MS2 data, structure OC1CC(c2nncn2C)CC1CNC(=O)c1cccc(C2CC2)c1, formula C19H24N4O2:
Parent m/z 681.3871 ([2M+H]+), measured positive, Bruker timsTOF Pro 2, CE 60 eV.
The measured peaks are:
145.0656 <100> C10H9O+
162.1033 <78> C9H12N3+
179.1299 <10> C9H15N4+
180.1136 <25> C9H14N3O+
222.1282 <5> C16H16N+
305.1767 <7> C19H21N4+
323.1877 <95> C19H23N4O+
341.1985 <76> C19H25N4O2+
Ion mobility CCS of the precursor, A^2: 253.7
